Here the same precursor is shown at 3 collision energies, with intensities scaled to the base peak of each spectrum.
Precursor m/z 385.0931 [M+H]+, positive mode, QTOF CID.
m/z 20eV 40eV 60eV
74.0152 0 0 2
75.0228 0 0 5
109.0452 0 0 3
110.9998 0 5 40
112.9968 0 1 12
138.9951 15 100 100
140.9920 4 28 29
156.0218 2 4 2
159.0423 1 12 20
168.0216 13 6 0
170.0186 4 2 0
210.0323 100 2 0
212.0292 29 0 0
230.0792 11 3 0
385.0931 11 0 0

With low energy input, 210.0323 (C10H9ClNO2+) is the prominent product ion; with high energy input, 138.9951 (C7H4ClO+) is.
{"fragments": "230.0792 C11H11F3NO+, 210.0323 C10H9ClNO2+, 168.0216 C8H7ClNO+, 159.0423 C8H6F3+, 138.9951 C7H4ClO+", "formula": "C18H16ClF3N2O2", "smiles": "O=C(CCNC(=O)c1ccccc1Cl)NCc1cccc(C(F)(F)F)c1"}
